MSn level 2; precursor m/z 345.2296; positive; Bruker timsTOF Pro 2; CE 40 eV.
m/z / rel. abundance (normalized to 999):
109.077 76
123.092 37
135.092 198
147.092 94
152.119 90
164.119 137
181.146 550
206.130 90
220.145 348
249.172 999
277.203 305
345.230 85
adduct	[M+H]+
formula	C19H28N4O2
smiles	Cn1cncc1C1CN(C(=O)CC2CCC2)CC1CNC(=O)C1CC1
